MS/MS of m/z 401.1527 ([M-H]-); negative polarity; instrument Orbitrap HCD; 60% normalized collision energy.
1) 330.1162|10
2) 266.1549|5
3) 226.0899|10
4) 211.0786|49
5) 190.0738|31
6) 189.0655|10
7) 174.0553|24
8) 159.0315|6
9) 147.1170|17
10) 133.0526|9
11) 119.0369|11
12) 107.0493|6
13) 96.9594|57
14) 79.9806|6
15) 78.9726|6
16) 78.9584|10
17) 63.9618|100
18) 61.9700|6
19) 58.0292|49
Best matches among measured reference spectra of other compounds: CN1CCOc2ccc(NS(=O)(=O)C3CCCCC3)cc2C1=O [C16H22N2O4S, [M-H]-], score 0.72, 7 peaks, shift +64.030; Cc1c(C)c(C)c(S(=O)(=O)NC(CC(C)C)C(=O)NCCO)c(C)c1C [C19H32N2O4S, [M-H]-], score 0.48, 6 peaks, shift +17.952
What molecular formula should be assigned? C21H26N2O4S
Proposed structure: Cc1c(C)c(C)c(S(=O)(=O)Nc2ccc3c(c2)C(=O)N(C)CCO3)c(C)c1C
